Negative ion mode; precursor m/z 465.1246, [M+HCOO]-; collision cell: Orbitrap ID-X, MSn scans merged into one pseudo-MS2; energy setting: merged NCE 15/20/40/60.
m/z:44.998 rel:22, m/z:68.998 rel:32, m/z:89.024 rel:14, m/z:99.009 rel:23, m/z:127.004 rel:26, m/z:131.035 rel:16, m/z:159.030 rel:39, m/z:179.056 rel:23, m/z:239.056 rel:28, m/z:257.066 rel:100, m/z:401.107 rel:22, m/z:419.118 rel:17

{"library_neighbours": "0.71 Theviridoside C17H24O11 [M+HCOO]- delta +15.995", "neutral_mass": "420.1268", "candidate_formulas": "C17H24O12 (-0.9 ppm), C14H30ClN2O6PS (+3.2 ppm), C10H21F5N4O8 (-3.7 ppm), C17H28Cl2F2O5 (-4.3 ppm); 112 CHNOPSFCl formulas within 5 ppm", "formula": "C17H24O12", "precursor_ion": "C18H25O14-", "class": "Carbohydrates and carbohydrate conjugates", "smiles": "COC(=O)C1=COC(OC2OC(CO)C(O)C(O)C2O)C2C3(C)OC3C(O)C12O", "name": "Sesamoside", "main_family": "Lamiaceae"}
